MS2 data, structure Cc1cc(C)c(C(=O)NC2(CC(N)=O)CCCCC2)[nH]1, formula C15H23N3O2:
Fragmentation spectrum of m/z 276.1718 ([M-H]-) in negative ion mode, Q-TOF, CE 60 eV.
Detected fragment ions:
s (30-100%) | 119.062	94.067
m (5-30%) | 137.073
w (0-5%) | 92.052	92.048
Ion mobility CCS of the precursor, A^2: 169.3
